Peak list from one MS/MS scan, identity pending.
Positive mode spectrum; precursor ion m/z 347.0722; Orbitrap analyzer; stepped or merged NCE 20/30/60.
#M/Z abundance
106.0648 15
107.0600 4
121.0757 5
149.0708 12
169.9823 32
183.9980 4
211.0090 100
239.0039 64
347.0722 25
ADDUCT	[M+H]+
FORMULA	C16H15ClN4OS
SMILES	CN(CC(=O)NCc1ccncc1)c1nc2c(Cl)cccc2s1
